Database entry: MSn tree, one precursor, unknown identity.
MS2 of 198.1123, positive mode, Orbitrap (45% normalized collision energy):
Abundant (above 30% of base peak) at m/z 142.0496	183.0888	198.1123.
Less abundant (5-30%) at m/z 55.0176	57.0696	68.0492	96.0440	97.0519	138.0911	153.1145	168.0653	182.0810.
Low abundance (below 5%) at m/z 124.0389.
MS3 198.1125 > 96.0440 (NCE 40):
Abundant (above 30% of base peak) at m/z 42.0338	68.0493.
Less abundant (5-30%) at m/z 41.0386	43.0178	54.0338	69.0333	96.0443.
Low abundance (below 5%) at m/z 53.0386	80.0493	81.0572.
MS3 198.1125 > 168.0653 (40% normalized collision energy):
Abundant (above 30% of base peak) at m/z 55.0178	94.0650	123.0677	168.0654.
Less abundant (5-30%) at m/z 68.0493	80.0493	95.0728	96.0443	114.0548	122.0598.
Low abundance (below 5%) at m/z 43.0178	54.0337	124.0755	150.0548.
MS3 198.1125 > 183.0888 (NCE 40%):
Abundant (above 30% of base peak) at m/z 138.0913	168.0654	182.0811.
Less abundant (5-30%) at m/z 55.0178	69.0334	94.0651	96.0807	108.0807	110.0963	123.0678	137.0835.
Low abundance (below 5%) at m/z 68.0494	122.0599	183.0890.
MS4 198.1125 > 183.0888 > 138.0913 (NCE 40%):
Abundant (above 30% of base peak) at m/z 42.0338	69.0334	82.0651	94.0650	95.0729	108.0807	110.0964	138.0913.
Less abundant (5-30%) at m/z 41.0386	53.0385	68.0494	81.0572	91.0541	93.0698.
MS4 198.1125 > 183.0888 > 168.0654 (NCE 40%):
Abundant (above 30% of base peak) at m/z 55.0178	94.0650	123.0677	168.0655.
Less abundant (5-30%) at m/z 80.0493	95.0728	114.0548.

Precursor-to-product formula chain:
C10H16NO3+ -(C5H10O2)-> C5H6NO+
C10H16NO3+ -(C2H6)-> C8H10NO3+
C10H16NO3+ -(CH3)-> C9H13NO3+ -(CHO2)-> C8H12NO+
C10H16NO3+ -(CH3)-> C9H13NO3+ -(CH3)-> C8H10NO3+
Which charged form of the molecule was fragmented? [M+H]+
What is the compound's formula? C10H15NO3
Give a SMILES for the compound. Cc1nc(C(C)(C)C)oc1CC(=O)O
